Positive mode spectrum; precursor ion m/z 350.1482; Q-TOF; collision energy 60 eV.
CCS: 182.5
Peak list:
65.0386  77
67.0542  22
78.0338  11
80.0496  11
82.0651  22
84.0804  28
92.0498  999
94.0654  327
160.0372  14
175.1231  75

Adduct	[M+H]+
Formula	C18H18F3N3O
Smiles	O=C(Nc1cc(F)c(F)cc1F)C1CCCCN1Cc1cccnc1
